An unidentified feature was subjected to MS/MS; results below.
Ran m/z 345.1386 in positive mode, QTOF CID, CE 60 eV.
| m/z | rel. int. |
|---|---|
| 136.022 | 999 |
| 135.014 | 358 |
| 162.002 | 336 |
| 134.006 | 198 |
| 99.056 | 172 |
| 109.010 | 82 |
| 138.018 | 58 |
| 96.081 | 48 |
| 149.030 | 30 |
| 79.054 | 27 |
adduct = [M+H]+
formula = C17H20N4O2S
smiles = O=C1NCCN1CC1CCN(C(=O)c2cc3ccncc3s2)CC1
